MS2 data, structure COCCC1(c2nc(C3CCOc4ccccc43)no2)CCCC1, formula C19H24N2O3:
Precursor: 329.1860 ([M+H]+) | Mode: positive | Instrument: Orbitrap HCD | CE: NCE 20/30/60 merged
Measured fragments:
high, over 30%: 95.0854, 105.0695, 133.0647, 158.0600, 329.1863
mid, 5 to 30%: 55.0540, 67.0539, 79.0539, 93.0696, 103.0539, 120.0442, 127.1117, 130.0649, 140.1070, 155.1066, 187.0867, 297.1602
low, up to 5%: 95.0488, 122.0964, 131.0489
